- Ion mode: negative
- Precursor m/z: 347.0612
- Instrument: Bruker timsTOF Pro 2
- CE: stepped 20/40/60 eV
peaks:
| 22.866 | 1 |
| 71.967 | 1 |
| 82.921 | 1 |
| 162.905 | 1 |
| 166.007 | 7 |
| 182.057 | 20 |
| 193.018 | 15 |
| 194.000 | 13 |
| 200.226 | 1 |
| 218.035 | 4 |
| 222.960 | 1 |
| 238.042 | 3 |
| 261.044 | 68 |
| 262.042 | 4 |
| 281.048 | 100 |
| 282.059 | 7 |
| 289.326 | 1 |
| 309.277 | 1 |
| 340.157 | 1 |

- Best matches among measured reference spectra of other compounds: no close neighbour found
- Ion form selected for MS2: [M+HCOO]-
- Computed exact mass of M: 302.0634
- Formulas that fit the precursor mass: C13H13ClF2N2O2 (-1.2 ppm), C10H16F2O6S (-1.9 ppm), C8H11ClN8O3 (-4.2 ppm), C9H15FO10 (-6.4 ppm); 58 CHNOPSFCl formulas within 10 ppm
- What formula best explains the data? C13H13ClF2N2O2
- PRECURSOR_FORMULA: C14H14ClF2N2O4-
- Elucidated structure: Cc1ccc(C(=O)N2CC(F)CC2C(N)=O)c(F)c1Cl
